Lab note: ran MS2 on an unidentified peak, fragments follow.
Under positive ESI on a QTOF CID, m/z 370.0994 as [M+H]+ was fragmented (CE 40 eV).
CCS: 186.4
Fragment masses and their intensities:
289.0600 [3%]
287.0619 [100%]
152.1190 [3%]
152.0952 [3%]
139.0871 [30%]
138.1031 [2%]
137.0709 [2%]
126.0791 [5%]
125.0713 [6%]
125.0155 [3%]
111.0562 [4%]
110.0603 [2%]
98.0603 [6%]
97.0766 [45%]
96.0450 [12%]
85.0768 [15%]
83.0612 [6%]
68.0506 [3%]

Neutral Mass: 369.0914
Precursor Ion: C16H21ClN3O3S+
Fragments: 287.0619 C12H16ClN2O2S+; 139.0871 C7H11N2O+; 125.0713 C6H9N2O+; 98.0603 C5H8NO+; 97.0766 C5H9N2+; 96.0450 C5H6NO+; 85.0768 C4H9N2+; 83.0612 C4H7N2+
Diagnostic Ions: 125.0155 = chlorobenzyl
Formula: C16H20ClN3O3S
Rdbe: 8
Groups: tertiary amine, sulfonamide, benzene ring, piperazine, aryl chloride
Smiles: Cc1cc(CN2CCN(S(=O)(=O)c3cc(Cl)ccc3C)CC2)on1
